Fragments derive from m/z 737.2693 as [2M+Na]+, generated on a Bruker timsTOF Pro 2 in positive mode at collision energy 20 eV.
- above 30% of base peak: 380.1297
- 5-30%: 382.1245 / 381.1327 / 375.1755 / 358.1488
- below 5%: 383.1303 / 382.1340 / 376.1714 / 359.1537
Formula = C20H23NO3S
